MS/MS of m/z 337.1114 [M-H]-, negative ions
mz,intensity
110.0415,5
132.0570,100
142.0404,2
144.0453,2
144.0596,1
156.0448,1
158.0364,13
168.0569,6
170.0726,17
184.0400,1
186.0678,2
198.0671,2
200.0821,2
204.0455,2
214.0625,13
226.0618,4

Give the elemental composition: C18H15FN4O2
Identify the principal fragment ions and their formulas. 170.0726 C10H8N3-; 158.0364 C8H4N3O-; 132.0570 C7H6N3-
Predicted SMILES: O=C(Nc1nc2ccccc2[nH]1)C1CC(=O)N(c2ccccc2F)C1
Instrument: Bruker timsTOF Pro 2
CE: 40 eV
CCS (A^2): 184.7
